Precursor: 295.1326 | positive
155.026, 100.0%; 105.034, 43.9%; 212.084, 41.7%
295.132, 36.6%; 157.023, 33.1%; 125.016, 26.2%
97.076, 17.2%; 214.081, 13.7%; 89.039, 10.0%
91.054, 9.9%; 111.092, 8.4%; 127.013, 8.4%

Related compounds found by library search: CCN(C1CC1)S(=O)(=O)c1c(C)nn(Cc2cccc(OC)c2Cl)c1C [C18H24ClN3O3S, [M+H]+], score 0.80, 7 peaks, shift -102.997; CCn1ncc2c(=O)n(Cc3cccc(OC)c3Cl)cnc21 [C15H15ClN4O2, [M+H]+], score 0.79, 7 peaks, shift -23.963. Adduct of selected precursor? [M+H]+. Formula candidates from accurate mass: C14H19ClN4O (+2.0 ppm), C7H15F5N6O (+8.7 ppm), C11H19FN2O6 (+8.9 ppm), C11H23ClN4OS (-9.5 ppm); 35 CHNOPSFCl formulas within 10 ppm. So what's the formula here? C14H19ClN4O. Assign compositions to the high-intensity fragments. 212.084 C11H15ClNO+, 155.026 C8H8ClO+, 125.016 C7H6Cl+, 105.034 C7H5O+, 91.054 C7H7+, 89.039 C7H5+. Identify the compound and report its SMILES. CCN(Cc1cn(C)nn1)Cc1cccc(OC)c1Cl. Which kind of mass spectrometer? Bruker timsTOF Pro 2. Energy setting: 20/40/60 eV combined. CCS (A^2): 165.5.
